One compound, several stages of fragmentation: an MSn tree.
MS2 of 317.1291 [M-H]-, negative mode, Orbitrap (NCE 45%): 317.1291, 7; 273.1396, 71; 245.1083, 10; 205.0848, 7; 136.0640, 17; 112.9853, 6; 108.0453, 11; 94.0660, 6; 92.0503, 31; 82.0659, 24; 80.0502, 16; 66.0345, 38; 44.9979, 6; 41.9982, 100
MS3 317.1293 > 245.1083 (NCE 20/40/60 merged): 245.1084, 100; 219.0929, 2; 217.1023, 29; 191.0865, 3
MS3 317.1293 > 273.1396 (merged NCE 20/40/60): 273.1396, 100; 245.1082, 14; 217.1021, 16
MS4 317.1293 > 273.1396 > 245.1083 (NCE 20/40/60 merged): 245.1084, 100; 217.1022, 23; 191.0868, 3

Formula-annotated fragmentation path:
C20H17N2O2- -(C3H4O2)-> C17H13N2-
C20H17N2O2- -(CO2)-> C19H17N2- -(C2H4)-> C17H13N2-
Provide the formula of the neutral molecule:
C20H18N2O2
Proposed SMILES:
O=C(Nc1onc2c1CCCC2)c1ccc(-c2ccccc2)cc1
